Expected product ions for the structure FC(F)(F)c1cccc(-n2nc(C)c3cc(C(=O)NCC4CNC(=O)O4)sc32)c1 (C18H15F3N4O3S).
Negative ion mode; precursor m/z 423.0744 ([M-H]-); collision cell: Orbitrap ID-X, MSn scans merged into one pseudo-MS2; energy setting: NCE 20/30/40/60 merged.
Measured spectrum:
Major (above 30% of base peak) at m/z 41.9983 [CNO-], 84.0087 [C3H2NO2-], 94.9834, 141.0301, 281.0365 [C13H8F3N2S-].
Moderate (5-30%) at m/z 41.0031 [C2HO-], 44.0141 [CH2NO-], 96.0090 [C4H2NO2-], 98.0244 [C4H4NO2-], 423.0755 [C18H14F3N4O3S-].
Minor (below 5%) at m/z 43.0188 [C2H3O-], 70.0296 [C3H4NO-], 71.0138 [C3H3O2-], 137.0177 [C6H5N2S-], 240.0100, 324.0426 [C14H9F3N3OS-].
